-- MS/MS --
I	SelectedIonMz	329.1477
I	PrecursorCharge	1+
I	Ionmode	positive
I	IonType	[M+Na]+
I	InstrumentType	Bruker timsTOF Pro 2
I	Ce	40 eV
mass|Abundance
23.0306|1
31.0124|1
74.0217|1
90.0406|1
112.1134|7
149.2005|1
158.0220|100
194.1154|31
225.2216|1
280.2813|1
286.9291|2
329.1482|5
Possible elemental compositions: C16H22N2O4 (+1.7 ppm), C16H22F4O (-7.2 ppm), C13H26N2O4S (-9.3 ppm); 24 CHNOPSFCl formulas within 10 ppm
Molecular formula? C16H22N2O4
Single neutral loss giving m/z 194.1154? C7H5NO2
Contained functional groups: ester; amide; pyridine; long alkyl chain
What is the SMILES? Cc1ccc(C(=O)OCC(=O)N2CCCCCCC2)c(=O)[nH]1
